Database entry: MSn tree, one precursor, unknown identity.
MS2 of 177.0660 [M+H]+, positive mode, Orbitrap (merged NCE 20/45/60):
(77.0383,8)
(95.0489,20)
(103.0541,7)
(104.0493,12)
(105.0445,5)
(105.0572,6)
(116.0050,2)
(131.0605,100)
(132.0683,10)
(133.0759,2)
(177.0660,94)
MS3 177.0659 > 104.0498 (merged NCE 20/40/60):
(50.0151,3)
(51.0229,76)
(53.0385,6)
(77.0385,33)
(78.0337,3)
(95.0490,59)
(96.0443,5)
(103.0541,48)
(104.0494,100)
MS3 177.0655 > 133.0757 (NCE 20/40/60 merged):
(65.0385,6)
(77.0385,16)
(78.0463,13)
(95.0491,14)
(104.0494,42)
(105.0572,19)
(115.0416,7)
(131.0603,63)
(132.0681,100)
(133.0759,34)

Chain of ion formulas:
C9H9N2O2+ -(CO2)-> C8H9N2+
- Determine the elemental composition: C9H8N2O2
- Molecular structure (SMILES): O=C(O)Cc1ccc2cn[nH]c2c1
- Name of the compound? 2-(1H-indazol-6-yl)acetic acid
